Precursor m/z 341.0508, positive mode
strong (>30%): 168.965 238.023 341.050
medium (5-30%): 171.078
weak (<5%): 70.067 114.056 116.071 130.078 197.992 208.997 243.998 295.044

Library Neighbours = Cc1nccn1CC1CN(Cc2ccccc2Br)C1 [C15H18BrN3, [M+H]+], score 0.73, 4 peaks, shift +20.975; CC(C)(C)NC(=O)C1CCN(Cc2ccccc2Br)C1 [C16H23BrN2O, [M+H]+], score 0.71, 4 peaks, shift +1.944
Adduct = [M+H]+
Formula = C14H17BrN2O3
Smiles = O=C(O)CNC(=O)CN(Cc1cccc(Br)c1)C1CC1
Instrument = Bruker timsTOF Pro 2
Collision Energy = 20 eV
